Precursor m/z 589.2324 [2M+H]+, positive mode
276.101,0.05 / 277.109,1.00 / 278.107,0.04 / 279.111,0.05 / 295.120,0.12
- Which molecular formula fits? C16H14N4O2
- Write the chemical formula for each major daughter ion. 295.120 C16H15N4O2+; 277.109 C16H13N4O+
- Canonical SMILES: O=C(Nc1cccc(CO)c1)c1cccc(-c2ncn[nH]2)c1
- Give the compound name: N-[3-(hydroxymethyl)phenyl]-3-(1H-1,2,4-triazol-5-yl)benzamide
- MS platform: Bruker timsTOF Pro 2
- CE: 40 eV
- Collision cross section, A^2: 223.3
